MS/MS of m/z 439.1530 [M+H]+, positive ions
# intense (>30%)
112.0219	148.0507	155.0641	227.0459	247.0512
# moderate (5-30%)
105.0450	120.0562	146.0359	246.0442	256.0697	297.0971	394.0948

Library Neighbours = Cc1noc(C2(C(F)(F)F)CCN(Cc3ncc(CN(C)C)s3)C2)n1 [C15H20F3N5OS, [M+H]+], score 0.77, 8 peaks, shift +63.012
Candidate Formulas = C23H22F4O4 (+0.7 ppm), C19H21F3N6OS (+1.7 ppm), C21H27O8P (+3.1 ppm), C12H29Cl2FN8O2S (-8.7 ppm), C18H31ClN2O4S2 (+9.9 ppm); 253 CHNOPSFCl formulas within 10 ppm
Formula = C19H21F3N6OS
Fragments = 247.0512 C10H10F3N2S+, 155.0641 C7H11N2S+, 112.0219 C5H6NS+
Smiles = CN(C)Cc1cnc(CN2CCC(c3nc(-c4cccnc4)no3)(C(F)(F)F)C2)s1
Instrument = Bruker timsTOF Pro 2
Collision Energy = 40 eV
Ccs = 191.2
